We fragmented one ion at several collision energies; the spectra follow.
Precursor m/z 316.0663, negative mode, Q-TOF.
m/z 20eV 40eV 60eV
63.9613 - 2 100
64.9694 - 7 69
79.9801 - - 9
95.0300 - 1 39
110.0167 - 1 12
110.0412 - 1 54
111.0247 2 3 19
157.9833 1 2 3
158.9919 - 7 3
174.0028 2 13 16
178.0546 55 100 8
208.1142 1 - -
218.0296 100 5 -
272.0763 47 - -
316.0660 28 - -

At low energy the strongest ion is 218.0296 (C8H9FNO3S-), but at high energy 63.9613 (O2S-) outgrows it.
adduct	[M-H]-
fragments	272.0763 C12H15FNO3S-; 218.0296 C8H9FNO3S-; 178.0546 C6H12NO3S-; 174.0028 C6H5FNO2S-; 111.0247 C6H4FO-; 95.0300 C6H4F-; 64.9694 HO2S-; 63.9613 O2S-
formula	C13H16FNO5S
smiles	O=C(O)c1cc(F)cc(S(=O)(=O)NCCOC2CCC2)c1
name	3-[(2-cyclobutoxyethyl)sulfamoyl]-5-fluorobenzoic acid
